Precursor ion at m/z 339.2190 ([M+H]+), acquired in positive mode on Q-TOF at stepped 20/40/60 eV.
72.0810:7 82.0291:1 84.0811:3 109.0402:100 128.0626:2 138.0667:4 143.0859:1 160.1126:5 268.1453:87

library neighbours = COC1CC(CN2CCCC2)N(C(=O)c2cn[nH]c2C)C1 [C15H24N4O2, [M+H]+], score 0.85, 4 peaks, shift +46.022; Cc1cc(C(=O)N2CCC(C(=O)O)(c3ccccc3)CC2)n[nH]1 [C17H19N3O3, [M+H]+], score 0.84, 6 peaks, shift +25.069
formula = C20H26N4O
fragments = 268.1453 C16H18N3O+; 160.1126 C11H14N+; 138.0667 C6H8N3O+; 109.0402 C5H5N2O+; 72.0810 C4H10N+
diagnostic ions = 84.0811 = tetrahydropyridinium (piperidine type)
smiles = Cc1[nH]ncc1C(=O)N1CCC(c2ccccc2)(N2CCCC2)CC1
